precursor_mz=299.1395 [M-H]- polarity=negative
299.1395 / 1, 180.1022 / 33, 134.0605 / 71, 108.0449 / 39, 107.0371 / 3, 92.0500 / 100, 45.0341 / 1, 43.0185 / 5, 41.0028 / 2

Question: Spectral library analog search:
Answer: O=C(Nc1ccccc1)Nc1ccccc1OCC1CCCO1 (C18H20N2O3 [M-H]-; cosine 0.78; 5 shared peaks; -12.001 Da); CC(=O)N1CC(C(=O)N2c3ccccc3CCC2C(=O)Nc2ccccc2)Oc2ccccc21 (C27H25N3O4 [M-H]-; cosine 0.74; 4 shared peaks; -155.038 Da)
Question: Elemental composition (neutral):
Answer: C17H20N2O3
Question: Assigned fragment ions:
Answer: 134.0605 C8H8NO-, 108.0449 C6H6NO-, 92.0500 C6H6N-
Question: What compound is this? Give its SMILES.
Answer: CCOCCOc1ccccc1NC(=O)Nc1ccccc1
Question: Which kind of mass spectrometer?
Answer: Orbitrap ID-X
Question: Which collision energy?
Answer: 20% (normalized)
